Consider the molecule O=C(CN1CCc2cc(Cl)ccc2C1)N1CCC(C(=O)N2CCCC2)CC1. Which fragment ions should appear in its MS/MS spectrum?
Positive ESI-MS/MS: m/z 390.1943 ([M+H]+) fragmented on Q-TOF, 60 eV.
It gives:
# m/z Abund
180.0580 100
178.0427 4
153.0472 13
151.0316 12
145.0891 14
144.0818 17
139.0316 9
117.0706 8
116.0627 8
115.0551 11
